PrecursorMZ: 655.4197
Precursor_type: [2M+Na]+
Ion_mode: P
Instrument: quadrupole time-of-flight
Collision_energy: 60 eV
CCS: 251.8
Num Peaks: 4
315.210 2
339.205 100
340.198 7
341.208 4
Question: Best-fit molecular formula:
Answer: C19H28N2O2
